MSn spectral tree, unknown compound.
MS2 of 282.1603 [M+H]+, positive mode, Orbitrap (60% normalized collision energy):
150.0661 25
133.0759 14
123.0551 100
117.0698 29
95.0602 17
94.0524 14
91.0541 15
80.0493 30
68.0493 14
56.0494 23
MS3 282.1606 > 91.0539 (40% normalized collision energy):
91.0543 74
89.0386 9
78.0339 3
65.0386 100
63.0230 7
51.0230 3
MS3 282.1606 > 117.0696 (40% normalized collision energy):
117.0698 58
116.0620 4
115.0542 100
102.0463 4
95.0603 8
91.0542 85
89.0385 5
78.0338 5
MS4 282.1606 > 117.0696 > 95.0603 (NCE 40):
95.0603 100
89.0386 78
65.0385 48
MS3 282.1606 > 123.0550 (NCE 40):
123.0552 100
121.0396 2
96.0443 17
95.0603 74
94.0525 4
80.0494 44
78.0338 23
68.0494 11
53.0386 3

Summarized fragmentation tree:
C17H20N3O+ -(C10H13N3O)-> C7H7+
C17H20N3O+ -(C8H11N3O)-> C9H9+
C17H20N3O+ -(C11H13N)-> C6H7N2O+
- Neutral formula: C17H19N3O
- Resolved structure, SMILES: N1(c2ccncc2C(N)=O)CCC(c2ccccc2)CC1
